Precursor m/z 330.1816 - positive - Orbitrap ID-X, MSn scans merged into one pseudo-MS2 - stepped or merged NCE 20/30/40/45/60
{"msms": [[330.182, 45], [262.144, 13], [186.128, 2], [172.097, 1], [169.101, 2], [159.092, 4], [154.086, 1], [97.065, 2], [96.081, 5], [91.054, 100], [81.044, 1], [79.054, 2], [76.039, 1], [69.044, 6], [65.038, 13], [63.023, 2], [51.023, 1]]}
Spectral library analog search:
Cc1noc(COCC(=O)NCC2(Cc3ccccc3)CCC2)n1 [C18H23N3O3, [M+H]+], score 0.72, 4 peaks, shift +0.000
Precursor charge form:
[M+H]+
Formula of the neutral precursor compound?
C18H23N3O3
From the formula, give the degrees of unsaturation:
9
2D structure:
O=C(COCc1ccccc1)NC1CC(Cn2ccnc2)CC1O
